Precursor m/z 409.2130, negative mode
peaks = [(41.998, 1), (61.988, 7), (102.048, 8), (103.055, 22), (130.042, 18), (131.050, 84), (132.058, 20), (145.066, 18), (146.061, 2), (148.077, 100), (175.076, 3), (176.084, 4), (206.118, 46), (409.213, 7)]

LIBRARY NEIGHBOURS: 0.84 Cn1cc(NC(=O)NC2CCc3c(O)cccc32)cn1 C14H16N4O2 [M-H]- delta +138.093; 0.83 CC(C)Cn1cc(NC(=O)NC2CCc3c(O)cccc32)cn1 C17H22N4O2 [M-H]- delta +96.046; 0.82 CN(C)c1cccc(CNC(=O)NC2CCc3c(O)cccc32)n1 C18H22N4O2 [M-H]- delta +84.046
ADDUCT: [M-H]-
FORMULA: C24H30N2O4
FRAGMENTS: 206.118 C12H16NO2-, 148.077 C9H10NO-, 131.050 C9H7O-
SMILES: CCOc1ccc(C2(CNC(=O)NC3CCc4c(O)cccc43)CCOCC2)cc1
INSTRUMENT: Orbitrap ID-X, MSn scans merged into one pseudo-MS2
COLLISION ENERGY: NCE 20/40/45/60 merged
